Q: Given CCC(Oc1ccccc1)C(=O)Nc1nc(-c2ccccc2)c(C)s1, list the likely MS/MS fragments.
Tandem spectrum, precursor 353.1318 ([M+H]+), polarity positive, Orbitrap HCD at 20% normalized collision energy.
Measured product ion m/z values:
m/z            интенсивность  отнесение
353.131        999            C20H21N2O2S+
260.098        42             C14H16N2OS+
259.090        59             C14H15N2OS+
245.074        23             C13H13N2OS+
231.095        400            C13H15N2S+
217.043        709            C11H9N2OS+
191.064        89             C10H11N2S+
